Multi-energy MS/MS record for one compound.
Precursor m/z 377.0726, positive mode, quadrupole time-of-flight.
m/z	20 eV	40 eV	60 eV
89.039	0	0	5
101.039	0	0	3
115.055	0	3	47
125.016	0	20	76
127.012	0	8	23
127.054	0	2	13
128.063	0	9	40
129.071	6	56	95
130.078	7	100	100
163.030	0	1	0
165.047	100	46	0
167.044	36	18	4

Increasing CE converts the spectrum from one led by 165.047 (C10H10Cl+) to one led by 130.078 (C10H10+).
PRECURSOR_TYPE: [M+H]+
Identify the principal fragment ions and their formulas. 165.047 C10H10Cl+; 130.078 C10H10+; 129.071 C10H9+; 128.063 C10H8+; 127.054 C10H7+; 125.016 C7H6Cl+; 115.055 C9H7+
Q: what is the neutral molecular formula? C18H17ClN2O3S
Please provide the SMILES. c12ccccc1onc2CS(=O)(=O)NC(c1ccc(Cl)cc1)C1CC1
